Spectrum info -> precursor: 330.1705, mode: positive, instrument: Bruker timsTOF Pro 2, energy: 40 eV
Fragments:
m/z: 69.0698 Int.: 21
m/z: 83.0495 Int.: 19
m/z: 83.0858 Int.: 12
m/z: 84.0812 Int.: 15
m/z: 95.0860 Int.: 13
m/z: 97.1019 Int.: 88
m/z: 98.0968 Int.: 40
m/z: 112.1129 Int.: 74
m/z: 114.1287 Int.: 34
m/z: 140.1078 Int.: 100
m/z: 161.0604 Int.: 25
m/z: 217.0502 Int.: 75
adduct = [M+H]+
formula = C19H23NO4
groups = amide, methoxy, benzene ring, piperidine
smiles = C1C(C)CN(C(=O)Cc2cc(=O)oc3cc(OC)ccc23)CC1C
